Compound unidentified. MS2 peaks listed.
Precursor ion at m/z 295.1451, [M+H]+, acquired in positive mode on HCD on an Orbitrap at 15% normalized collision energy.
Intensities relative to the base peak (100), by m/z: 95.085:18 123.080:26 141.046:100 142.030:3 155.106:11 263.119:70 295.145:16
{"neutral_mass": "294.1380", "precursor_ion": "C15H20FN2O3+", "fragments": "263.119 C14H16FN2O2+, 141.046 C6H6FN2O+, 123.080 C8H11O+", "neutral_losses": "CH4O (methanol) to 263.119", "formula": "C15H19FN2O3", "rdbe": "7", "groups": "ester, amide, methoxy, pyridine, aryl fluoride", "smiles": "COC(=O)C1CCCCC1(C)NC(=O)c1ccc(F)cn1"}
